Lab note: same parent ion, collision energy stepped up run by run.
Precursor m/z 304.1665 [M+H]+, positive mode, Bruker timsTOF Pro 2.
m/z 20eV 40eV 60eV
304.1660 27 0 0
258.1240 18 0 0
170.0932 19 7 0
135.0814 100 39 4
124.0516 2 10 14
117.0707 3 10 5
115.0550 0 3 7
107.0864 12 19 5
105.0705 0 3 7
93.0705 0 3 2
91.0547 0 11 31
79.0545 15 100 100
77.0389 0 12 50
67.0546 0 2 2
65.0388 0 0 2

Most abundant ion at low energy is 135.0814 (C9H11O+); at high energy it is 79.0545 (C6H7+).
Question: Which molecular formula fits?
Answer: C16H21N3O3
Question: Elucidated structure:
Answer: CCOC(=O)c1cn(C)nc1NC(=O)C1C2C3CCC(C3)C12
